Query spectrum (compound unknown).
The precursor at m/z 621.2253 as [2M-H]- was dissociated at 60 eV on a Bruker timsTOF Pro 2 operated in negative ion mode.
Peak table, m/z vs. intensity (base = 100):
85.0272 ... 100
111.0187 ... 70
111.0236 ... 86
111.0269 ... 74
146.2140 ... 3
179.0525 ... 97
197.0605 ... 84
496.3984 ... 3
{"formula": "C15H18FNO5", "smiles": "CCC(Oc1ccccc1F)C(=O)N1CCOCC1C(=O)O"}
